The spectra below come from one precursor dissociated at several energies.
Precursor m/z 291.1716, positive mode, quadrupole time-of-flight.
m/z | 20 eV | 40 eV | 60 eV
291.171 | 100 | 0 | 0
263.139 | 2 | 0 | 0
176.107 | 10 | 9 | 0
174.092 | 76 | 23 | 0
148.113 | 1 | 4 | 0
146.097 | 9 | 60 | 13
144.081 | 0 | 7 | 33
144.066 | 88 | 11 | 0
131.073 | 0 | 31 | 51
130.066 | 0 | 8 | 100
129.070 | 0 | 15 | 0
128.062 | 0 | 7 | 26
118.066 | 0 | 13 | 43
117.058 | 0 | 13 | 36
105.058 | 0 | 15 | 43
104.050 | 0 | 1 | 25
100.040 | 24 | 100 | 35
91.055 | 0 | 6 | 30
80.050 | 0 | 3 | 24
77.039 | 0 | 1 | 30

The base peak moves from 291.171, C16H23N2O3+, at the lowest energy to 130.066, C9H8N+, at the highest.
Which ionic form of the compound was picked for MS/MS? [M+H]+
Determine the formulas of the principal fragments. 176.107 C11H14NO+, 174.092 C11H12NO+, 146.097 C10H12N+, 144.081 C10H10N+, 144.066 C6H10NO3+, 131.073 C9H9N+, 130.066 C9H8N+, 129.070 C10H9+
Elemental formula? C16H22N2O3
Predicted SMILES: C(=O)(c1cc(C2CC2)[nH]c1C1CC1)N1CC(O)C(OC)C1
Identity: rac-(3R,4R)-1-(2,5-dicyclopropyl-1H-pyrrole-3-carbonyl)-4-methoxypyrrolidin-3-ol
